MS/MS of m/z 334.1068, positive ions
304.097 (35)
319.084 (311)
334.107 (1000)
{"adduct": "[M+H]+", "neutral_mass": "333.1001", "formula": "C20H15NO4", "precursor_ion": "C20H16NO4+", "fragments": "319.084 C19H13NO4+, 304.097 C19H14NO3+", "name": "Dihydrosanguinarine", "smiles": "CN1Cc2c(ccc3c2OCO3)-c2ccc3cc4c(cc3c21)OCO4", "instrument": "Orbitrap ID-X", "collision_energy": "20% (normalized)"}
